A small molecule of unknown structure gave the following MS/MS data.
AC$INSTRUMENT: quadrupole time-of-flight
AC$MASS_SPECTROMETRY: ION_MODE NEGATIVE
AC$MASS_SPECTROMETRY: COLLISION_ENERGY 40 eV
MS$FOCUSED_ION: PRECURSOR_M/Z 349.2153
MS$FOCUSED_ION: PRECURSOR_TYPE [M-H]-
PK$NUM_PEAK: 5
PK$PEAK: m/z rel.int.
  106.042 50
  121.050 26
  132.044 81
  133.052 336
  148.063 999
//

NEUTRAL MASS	350.2219
PRECURSOR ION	C20H25N6-
FRAGMENTS	148.063 C6H6N5-; 133.052 C6H5N4-; 132.044 C6H4N4-
FORMULA	C20H26N6
RDBE	11
GROUPS	tertiary amine, benzene ring, piperidine
SMILES	c1cc2nnc(C)n2nc1NCc1ccccc1CN1CCCC(C)C1
